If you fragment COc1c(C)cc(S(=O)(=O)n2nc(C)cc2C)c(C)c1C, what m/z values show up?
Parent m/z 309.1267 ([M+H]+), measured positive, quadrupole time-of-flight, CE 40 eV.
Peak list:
pk 77.040 22.2 C6H5+
pk 79.056 23.9
pk 91.055 100.0
pk 93.071 31.6
pk 103.055 20.6 C8H7+
pk 105.071 88.4 C8H9+
pk 115.055 14.8 C9H7+
pk 116.063 27.0 C9H8+
pk 117.071 18.6 C9H9+
pk 119.086 88.7 C9H11+
pk 121.102 55.8 C9H13+
pk 129.071 10.2 C10H9+
pk 131.087 21.0 C10H11+
pk 134.074 32.8 C9H10O+
pk 149.097 43.6 C10H13O+
pk 165.092 11.9
Ion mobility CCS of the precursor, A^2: 168.5
